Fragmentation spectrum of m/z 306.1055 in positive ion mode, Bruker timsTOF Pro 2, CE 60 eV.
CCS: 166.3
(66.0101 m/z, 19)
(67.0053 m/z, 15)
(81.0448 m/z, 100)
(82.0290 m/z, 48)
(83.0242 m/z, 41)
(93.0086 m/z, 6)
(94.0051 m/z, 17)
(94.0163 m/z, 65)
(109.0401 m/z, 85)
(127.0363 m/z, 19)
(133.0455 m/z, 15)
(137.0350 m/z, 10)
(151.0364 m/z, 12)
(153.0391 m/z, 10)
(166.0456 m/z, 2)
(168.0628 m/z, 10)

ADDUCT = [M+H]+
NEUTRAL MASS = 305.0976
FORMULA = C15H13F2N3O2
FRAGMENTS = 127.0363 C7H5F2+; 109.0401 C5H5N2O+; 94.0163 C4H2N2O+; 82.0290 C4H4NO+; 81.0448 C4H5N2+
SMILES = O=C(c1ccc(OC)nn1)N1CCc2c(F)ccc(F)c2C1
